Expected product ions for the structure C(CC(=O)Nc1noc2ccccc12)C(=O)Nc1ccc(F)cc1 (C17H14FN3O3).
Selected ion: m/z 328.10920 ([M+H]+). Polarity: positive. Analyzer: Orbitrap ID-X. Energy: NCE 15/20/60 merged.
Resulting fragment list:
194.06109 100 C10H9FNO2+
217.06096 43 C11H9N2O3+
138.03485 22 C7H5FNO+
135.05503 22 C7H7N2O+
55.01779 21 C3H3O+
110.03987 19 C6H5FN+
166.06629 15 C9H9FNO+
147.04381 11
